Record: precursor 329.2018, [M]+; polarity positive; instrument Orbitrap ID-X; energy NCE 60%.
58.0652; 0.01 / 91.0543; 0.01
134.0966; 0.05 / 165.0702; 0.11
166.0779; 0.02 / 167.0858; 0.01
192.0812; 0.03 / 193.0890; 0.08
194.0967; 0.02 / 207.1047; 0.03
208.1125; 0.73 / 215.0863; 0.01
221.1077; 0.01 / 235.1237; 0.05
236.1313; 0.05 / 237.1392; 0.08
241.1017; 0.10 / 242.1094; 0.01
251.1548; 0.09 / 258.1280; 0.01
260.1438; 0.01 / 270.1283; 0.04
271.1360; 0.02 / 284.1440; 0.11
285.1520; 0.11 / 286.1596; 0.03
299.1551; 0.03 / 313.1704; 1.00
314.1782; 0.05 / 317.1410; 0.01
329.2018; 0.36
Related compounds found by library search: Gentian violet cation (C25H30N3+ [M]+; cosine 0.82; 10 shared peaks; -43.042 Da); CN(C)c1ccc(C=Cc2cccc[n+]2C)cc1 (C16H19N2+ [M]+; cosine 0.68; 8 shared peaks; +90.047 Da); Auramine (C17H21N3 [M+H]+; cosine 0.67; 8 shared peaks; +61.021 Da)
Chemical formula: C23H25N2+
State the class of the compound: Benzene and substituted derivatives / Diphenylmethanes
Which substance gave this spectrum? Malachite green cation
Compound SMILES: c1cc(N(C)C)ccc1C(=C1C=CC(=[N+](C)C)C=C1)c1ccccc1
